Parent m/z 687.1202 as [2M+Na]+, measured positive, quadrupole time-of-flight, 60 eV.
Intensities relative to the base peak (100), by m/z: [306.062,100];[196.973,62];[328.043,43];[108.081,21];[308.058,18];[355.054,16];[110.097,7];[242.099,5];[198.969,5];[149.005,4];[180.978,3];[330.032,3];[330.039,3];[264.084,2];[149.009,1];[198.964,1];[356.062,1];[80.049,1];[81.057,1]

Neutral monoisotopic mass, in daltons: 332.0653
Annotation, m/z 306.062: C15H16NO2S2+
What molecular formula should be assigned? C16H16N2O2S2
Double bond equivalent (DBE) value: 10
Can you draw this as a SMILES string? N#CC1(N(C2CC2)S(=O)(=O)c2csc3ccccc23)CCC1
